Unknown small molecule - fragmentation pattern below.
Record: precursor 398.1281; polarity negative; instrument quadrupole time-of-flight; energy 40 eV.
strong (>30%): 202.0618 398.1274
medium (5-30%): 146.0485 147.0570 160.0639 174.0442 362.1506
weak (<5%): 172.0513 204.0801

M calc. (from [M-H]-): 398.1281 + 1.0073 = 399.1354 Da
Got 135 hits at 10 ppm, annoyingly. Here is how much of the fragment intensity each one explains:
C14H22ClN9OS -0.7 ppm, 100%
C21H22ClN3O3 +1.0 ppm, 100%
C18H23ClFN3O4 -1.8 ppm, 100%
C9H22ClF4N9S +2.6 ppm, 100%
Equal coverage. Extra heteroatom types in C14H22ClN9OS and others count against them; C21H22ClN3O3 stands (+1.0 ppm, RDBE 12).
Given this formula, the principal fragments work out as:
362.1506 C21H20N3O3-, loss of hydrogen chloride (ClH)
202.0618 C10H8N3O2-, loss of C11H13ClO
147.0570 C8H7N2O-, loss of C13H14ClNO2
Candidate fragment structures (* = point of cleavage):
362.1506 *c1ccccc1C1(CNC(=O)c2ccc3[nH]c(=O)n(C)c3c2)CCOCC1
202.0618 *CNC(=O)c1ccc2[nH]c(=O)n(C)c2c1
147.0570 *c1ccc2[nH]c(=O)n(C)c2c1
It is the C21H22ClN3O3 compound drawn as Cn1c(=O)[nH]c2ccc(C(=O)NCC3(c4ccccc4Cl)CCOCC3)cc21.
